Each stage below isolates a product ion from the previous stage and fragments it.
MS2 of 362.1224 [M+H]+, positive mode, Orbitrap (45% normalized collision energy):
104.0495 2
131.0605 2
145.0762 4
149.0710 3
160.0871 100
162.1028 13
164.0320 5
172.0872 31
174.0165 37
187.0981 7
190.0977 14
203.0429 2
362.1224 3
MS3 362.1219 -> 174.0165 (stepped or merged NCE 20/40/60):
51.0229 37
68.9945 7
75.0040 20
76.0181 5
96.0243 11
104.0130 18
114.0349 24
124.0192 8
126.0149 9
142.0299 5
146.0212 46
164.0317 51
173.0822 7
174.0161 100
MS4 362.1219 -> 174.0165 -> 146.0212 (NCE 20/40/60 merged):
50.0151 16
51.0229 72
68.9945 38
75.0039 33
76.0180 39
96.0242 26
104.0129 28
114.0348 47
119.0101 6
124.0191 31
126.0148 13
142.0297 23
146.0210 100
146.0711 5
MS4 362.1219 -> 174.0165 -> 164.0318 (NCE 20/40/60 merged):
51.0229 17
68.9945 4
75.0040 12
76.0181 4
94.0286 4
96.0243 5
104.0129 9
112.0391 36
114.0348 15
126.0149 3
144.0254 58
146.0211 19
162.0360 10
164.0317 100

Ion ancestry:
C17H15F3N5O+ -(C10H12N4)-> C7H3F3NO+ -(CO)-> C6H3F3N+
Formula	C17H14F3N5O
Smiles	Cc1cc2ncc3c(n2n1)CCN(C(=O)c1ccc(C(F)(F)F)nc1)C3
